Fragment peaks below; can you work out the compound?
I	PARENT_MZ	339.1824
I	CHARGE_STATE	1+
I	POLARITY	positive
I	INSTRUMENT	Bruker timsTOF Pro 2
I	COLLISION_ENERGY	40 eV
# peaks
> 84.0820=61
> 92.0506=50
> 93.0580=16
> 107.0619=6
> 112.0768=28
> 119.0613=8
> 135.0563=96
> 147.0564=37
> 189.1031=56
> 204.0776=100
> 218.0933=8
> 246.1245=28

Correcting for [M+H]+, the parent compound comes out at 339.1824 - 1.0073 = 338.1751 Da.
38 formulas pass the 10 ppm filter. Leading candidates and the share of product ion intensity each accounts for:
C16H23FN4O3 -0.9 ppm, 100%
C19H22N4O2 +2.5 ppm, 100%
C14H23ClN8 +5.0 ppm, 94%
C12H19FN10O +7.1 ppm, 100%
C16H26N4O2S -7.5 ppm, 100%
Tied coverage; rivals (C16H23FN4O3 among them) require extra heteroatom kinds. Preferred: C19H22N4O2, +2.5 ppm, RDBE 11.
So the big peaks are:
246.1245 C13H16N3O2+, loss of C6H7N
204.0776 C10H10N3O2+, loss of C9H13N
189.1031 C11H13N2O+, loss of C8H10N2O
147.0564 C8H7N2O+, loss of C11H16N2O
135.0563 C7H7N2O+, loss of C12H16N2O
92.0506 C6H6N+, loss of C13H17N3O2
84.0820 C5H10N+, loss of C14H13N3O2; tetrahydropyridinium (piperidine type)
Annotation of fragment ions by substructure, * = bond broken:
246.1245 *NC(=O)N(C)C1CCCN(c2ccccc2)C1=O
204.0776 *C(=O)C(*)N(C)C(=O)NCc1ccncc1
189.1031 *N(*)C1CCCN(c2ccccc2)C1=O
135.0563 *C(=O)NCc1ccncc1
Everything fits CN(C(=O)NCc1ccncc1)C1CCCN(c2ccccc2)C1=O, a C19H22N4O2 molecule.
